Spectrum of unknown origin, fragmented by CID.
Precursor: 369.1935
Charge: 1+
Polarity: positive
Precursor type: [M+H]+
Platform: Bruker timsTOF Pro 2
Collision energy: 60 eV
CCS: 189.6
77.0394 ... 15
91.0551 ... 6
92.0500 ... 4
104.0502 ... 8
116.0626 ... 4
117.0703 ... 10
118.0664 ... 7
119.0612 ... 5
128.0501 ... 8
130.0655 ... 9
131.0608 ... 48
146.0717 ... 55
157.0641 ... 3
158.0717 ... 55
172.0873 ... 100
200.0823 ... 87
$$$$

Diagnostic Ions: 77.0394 = phenyl
Formula: C20H24N4O3
Groups: carboxylic acid, amide, benzene ring, pyrrolidine
Name: 1-[3-(4-phenyl-4H-1,2,4-triazol-3-yl)propanoyl]-octahydro-1H-indole-2-carboxylic acid
Smiles: O=C(O)C1CC2CCCCC2N1C(=O)CCc1nncn1-c1ccccc1
